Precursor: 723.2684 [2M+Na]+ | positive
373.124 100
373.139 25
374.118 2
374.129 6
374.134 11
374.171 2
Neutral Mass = 350.1379
Formula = C19H18N4O3
Instrument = Bruker timsTOF Pro 2
Collision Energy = 40 eV
Ccs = 268.7
